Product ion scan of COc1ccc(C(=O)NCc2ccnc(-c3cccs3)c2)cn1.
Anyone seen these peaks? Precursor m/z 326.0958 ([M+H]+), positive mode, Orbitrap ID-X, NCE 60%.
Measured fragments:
Big peaks, > 30 %	136.0388 [C7H6NO2+]
Mid-size peaks, 5–30 %	80.0490 [C5H6N+], 95.0123, 108.0439 [C6H6NO+], 162.0367 [C9H8NS+], 174.0369 [C10H8NS+], 175.0447 [C10H9NS+], 189.0477 [C10H9N2S+], 190.0555 [C10H10N2S+]
Small peaks, ≤ 5 %	68.0491 [C4H6N+], 109.0280, 110.0596 [C6H8NO+], 130.0646, 173.0290 [C10H7NS+], 217.0426 [C11H9N2OS+], 326.0956 [C17H16N3O2S+]
